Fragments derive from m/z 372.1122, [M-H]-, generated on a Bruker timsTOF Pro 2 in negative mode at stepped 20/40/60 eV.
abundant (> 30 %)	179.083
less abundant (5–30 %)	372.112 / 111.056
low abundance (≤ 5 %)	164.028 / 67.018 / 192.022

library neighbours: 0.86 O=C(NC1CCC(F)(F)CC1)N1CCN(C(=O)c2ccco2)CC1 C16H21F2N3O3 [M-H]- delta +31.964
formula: C19H20ClN3O3
precursor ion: C19H19ClN3O3-
fragments: 179.083 C9H11N2O2-, 164.028 C9H7ClN-, 111.056 C5H7N2O-
rdbe: 11
groups: amide, urea, benzene ring, piperazine, furan, aryl chloride
smiles: O=C(NC1CCc2c(Cl)cccc21)N1CCN(C(=O)c2ccco2)CC1
